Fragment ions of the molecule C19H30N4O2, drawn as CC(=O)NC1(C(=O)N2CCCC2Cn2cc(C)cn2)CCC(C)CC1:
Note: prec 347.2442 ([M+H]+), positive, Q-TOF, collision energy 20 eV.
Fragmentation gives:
<mz>166.135 154.123 84.082 347.245 182.118 112.113</mz>
<intensity>100 12 6 4 4 2</intensity>
<ion>"C9H16N3+" "C9H16NO+" "C5H10N+" "C19H31N4O2+" "C10H16NO2+" "C7H14N+"</ion>
